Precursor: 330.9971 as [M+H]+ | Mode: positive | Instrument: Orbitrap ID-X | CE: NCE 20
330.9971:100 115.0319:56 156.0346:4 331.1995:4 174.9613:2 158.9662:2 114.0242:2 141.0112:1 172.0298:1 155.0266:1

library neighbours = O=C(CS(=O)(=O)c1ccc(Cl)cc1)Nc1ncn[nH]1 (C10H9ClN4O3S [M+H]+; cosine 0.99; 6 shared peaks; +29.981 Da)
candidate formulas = C11H11N2O4PS2 (+0.1 ppm), C12H11ClN2O3S2 (-0.4 ppm), C13H4ClFN6S (+2.3 ppm), C7H6ClF3N6O2S (-4.6 ppm); 59 CHNOPSFCl formulas within 5 ppm
formula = C12H11ClN2O3S2
fragments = 156.0346 C6H8N2OS+; 115.0319 C4H7N2S+
groups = amide, sulfone, benzene ring, thiazole, aryl chloride
smiles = c1(NC(=O)CS(=O)(=O)c2ccc(Cl)cc2)nc(C)cs1
